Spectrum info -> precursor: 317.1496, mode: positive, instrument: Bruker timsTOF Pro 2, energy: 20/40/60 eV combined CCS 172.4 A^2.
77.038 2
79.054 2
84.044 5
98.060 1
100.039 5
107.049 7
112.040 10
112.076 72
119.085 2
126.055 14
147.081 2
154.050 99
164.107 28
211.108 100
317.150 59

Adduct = [M+H]+
Formula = C17H20N2O4
Smiles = CC1CN(C(=O)CCN2C(=O)CCC2=O)Cc2ccccc2O1
Name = 1-[3-(2-methyl-2,3,4,5-tetrahydro-1,4-benzoxazepin-4-yl)-3-oxopropyl]pyrrolidine-2,5-dione
